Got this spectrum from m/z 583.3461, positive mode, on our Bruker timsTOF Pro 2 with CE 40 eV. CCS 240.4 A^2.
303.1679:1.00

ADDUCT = [2M+Na]+
FORMULA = C15H24N2O3
